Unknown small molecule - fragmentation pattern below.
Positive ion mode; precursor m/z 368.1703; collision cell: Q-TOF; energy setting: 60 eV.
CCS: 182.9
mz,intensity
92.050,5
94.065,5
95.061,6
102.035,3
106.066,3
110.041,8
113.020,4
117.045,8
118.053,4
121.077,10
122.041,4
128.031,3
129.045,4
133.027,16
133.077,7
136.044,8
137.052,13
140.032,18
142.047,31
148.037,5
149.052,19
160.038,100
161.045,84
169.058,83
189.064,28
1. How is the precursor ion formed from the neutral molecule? [M+H]+
2. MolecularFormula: C17H20F3N5O
3. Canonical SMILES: CN1C(=O)CC(CNCc2ncccc2C(F)(F)F)C1c1cnn(C)c1
